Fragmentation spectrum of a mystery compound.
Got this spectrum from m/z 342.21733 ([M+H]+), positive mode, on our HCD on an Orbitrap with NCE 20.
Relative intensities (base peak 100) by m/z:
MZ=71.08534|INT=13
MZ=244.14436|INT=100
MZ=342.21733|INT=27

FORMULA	C20H27N3O2
SMILES	CCC(CC)C(=O)N1CCC(Cc2nnc(-c3ccccc3)o2)CC1
